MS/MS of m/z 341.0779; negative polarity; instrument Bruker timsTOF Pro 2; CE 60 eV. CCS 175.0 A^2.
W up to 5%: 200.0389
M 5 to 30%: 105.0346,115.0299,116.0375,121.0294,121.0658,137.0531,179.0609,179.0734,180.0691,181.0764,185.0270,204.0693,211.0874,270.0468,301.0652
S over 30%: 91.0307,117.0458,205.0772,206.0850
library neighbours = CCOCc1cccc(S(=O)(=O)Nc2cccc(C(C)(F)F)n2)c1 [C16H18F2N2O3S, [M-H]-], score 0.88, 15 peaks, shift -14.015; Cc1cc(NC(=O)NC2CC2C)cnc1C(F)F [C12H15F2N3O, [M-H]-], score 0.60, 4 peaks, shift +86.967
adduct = [M-H]-
formula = C15H16F2N2O3S
rdbe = 8
smiles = c1ccc(NS(=O)(=O)c2ccc(COC)cc2)nc1C(C)(F)F
